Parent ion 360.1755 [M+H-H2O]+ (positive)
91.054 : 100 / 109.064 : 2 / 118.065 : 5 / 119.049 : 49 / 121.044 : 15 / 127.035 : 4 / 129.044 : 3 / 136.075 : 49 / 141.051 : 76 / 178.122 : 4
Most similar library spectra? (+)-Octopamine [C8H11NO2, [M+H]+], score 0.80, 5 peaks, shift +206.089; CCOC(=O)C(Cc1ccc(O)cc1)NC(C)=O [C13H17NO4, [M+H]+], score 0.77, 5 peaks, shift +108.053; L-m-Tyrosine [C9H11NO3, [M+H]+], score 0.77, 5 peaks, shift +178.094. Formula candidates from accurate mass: C15H26F2N5O2P (-1.1 ppm), C13H26F3N3O6 (+3.8 ppm), C21H25F2NO3 (-3.9 ppm), C19H27N3O3S (+3.9 ppm), C11H23N9O6 (+4.4 ppm); 33 CHNOPSFCl formulas within 5 ppm. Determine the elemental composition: C21H25F2NO3. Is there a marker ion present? 91.054 = benzyl/tropylium. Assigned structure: CC(C)Oc1ccc(C(O)CNC(=O)CC(C)c2ccc(F)cc2F)cc1. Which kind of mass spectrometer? Orbitrap ID-X. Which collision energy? NCE 60.
